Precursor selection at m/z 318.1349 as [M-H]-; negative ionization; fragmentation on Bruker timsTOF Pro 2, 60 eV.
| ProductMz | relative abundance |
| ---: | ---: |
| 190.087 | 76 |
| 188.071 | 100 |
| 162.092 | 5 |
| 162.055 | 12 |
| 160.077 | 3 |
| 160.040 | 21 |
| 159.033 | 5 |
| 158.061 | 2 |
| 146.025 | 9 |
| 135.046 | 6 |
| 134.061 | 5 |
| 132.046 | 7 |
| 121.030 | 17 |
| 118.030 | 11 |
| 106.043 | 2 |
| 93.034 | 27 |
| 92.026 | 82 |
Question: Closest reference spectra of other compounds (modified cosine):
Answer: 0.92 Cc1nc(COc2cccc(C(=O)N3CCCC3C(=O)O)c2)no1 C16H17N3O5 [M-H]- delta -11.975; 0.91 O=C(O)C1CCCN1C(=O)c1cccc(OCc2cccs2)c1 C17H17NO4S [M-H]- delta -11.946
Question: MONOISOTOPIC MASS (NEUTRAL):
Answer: 319.1420
Question: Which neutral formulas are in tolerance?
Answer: C17H21NO5 (+0.6 ppm), C10H21N7O3S (-1.5 ppm), C18H25NS2 (-2.1 ppm), C10H19ClFN9 (-4.5 ppm), C12H22ClF4N3 (-5.2 ppm); 36 CHNOPSFCl formulas within 10 ppm
Question: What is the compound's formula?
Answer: C17H21NO5
Question: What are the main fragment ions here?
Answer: 190.087 C11H12NO2-, 188.071 C11H10NO2-, 160.040 C9H6NO2-, 93.034 C6H5O-, 92.026 C6H4O-
Question: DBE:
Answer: 8
Question: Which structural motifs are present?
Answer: carboxylic acid; amide; benzene ring; pyrrolidine
Question: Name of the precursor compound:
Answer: 1-{3-[(oxolan-2-yl)methoxy]benzoyl}pyrrolidine-2-carboxylic acid
Question: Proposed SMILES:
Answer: O=C(O)C1CCCN1C(=O)c1cccc(OCC2CCCO2)c1
